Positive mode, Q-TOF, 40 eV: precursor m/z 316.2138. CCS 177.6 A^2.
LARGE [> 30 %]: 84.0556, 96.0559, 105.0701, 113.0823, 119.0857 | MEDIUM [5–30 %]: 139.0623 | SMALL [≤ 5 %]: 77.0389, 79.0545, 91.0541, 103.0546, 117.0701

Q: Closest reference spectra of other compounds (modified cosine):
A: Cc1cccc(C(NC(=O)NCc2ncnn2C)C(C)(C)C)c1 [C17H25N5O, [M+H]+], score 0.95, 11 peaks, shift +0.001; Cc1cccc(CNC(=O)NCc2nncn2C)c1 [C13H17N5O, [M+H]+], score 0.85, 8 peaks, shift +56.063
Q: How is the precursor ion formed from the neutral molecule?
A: [M+H]+
Q: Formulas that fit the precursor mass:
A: C14H26FN5O2 (-1.7 ppm), C17H25N5O (+1.9 ppm), C15H30N3O2P (-3.3 ppm), C12H25F4N5 (+6.1 ppm), C14H29N5OS (-8.7 ppm); 10 CHNOPSFCl formulas within 10 ppm
Q: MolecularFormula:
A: C17H25N5O
Q: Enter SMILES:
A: Cc1ccccc1C(NC(=O)NCc1ncnn1C)C(C)(C)C
